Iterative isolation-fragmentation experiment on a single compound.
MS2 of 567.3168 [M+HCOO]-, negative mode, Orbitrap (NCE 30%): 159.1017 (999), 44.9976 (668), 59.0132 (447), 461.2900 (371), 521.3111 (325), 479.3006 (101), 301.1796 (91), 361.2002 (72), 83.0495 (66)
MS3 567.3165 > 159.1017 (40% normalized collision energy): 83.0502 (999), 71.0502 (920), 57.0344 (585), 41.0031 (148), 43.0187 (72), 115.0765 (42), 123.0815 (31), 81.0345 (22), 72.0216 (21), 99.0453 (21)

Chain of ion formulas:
C30H47O10- -(C22H32O7)-> C8H15O3-
Q: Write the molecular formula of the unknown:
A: C29H46O8
Q: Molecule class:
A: Lipids and lipid-like molecules > Steroids and steroid derivatives
Q: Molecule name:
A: 3-O-Acetyl-20-hydroxyecdysone
Q: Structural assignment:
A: CC(=O)OC1CC2C(=O)C=C3C(CCC4(C)C(C(C)(O)C(O)CCC(C)(C)O)CCC34O)C2(C)CC1O
